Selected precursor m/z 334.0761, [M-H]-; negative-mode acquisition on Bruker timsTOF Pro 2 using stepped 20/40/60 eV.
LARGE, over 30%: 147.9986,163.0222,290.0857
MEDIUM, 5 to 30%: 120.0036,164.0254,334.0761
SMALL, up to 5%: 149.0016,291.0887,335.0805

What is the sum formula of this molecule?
C16H17NO5S
Translate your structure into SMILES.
C1CN(C(=O)c2cc3ccc(OC)cc3s2)C(CC(=O)O)CO1
